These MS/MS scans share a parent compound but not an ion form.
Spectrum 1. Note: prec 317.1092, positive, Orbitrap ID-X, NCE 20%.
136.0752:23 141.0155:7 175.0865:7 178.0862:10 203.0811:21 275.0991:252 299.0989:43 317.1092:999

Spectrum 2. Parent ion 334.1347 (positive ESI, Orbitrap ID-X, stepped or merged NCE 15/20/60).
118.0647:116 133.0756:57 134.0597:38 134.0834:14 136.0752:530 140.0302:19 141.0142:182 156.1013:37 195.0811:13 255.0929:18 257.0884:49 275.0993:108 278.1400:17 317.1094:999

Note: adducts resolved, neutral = 316.1019 from 317.1092 as [M+H]+; 316.1009 from 334.1347 as [M+NH4]+.
{"formula": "C17H14F2N2O2", "fragments": "from the [M+H]+ precursor, 299.0989 C17H13F2N2O+, 275.0991 C15H13F2N2O+", "smiles": "CC(=O)N1CCc2ccc(NC(=O)c3c(F)cccc3F)cc21"}
